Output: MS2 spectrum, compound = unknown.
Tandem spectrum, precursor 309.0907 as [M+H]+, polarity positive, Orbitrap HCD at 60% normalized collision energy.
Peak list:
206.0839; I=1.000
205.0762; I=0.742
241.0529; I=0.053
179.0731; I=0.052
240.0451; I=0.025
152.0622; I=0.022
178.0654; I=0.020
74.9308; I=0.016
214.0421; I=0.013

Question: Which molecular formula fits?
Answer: C17H13ClN4
Question: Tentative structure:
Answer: c1cncn1C(c1cccc(Cl)c1)c1ccc2nc[nH]c2c1
Question: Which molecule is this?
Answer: Liarozole
